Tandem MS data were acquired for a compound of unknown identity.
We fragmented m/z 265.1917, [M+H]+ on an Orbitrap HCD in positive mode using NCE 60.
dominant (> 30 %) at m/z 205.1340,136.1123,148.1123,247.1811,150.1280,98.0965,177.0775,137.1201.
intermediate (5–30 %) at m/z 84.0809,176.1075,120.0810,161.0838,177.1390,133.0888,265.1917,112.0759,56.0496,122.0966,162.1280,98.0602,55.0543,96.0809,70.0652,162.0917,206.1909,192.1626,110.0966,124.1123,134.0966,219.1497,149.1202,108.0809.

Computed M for [M+H]+: 265.1917 - 1.0073 = 264.1844
5 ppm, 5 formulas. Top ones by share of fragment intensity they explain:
C8H24N8S -0.2 ppm, 17%
C12H25FN2O3 -1.9 ppm, 13%
C15H24N2O2 +2.4 ppm, 96%
C13H29O3P -3.8 ppm, 2%
C14H29ClO2 -4.5 ppm, 0%
C15H24N2O2 accounts for m/z 205.1340 as C12H17N2O+, something the runner-up C8H24N8S cannot do.
Top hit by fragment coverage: C15H24N2O2 [+2.4 ppm, RDBE 5]
Explained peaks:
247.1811 C15H23N2O+, loss of water (H2O)
205.1340 C12H17N2O+, loss of C3H8O
150.1280 C10H16N+, loss of C5H9NO2
148.1123 C10H14N+, loss of C5H11NO2
137.1201 C9H15N+, loss of C6H10NO2
136.1123 C9H14N+, loss of C6H11NO2
98.0965 C6H12N+, loss of C9H13NO2
Final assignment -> Oxymatrine, C15H24N2O2, O=C1CCCC2C3CCC[N+]4([O-])CCCC(CN12)C34
Biosynthetic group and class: Alkaloids / Lysine alkaloids / Quinolizidine alkaloids
